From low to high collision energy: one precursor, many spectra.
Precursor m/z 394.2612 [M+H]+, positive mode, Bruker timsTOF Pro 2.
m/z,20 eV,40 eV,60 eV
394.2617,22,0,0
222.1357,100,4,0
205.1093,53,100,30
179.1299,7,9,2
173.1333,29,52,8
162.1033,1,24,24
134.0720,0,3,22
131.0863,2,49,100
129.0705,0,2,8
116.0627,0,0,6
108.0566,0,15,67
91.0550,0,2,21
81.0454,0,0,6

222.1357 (C10H16N5O+) is most intense at low collision energy but is overtaken by 131.0863 (C10H11+) at high collision energy.
fragments	222.1357 C10H16N5O+; 205.1093 C10H13N4O+; 173.1333 C13H17+; 162.1033 C9H12N3+; 134.0720 C7H8N3+; 131.0863 C10H11+; 108.0566 C5H6N3+; 91.0550 C7H7+
formula	C23H31N5O
name	3-[(1R)-7-(propan-2-yl)-1,2,3,4-tetrahydronaphthalen-1-yl]-1-[1-(pyridazin-3-yl)piperidin-4-yl]urea
smiles	CC(C)c1ccc2c(c1)C(NC(=O)NC1CCN(c3cccnn3)CC1)CCC2
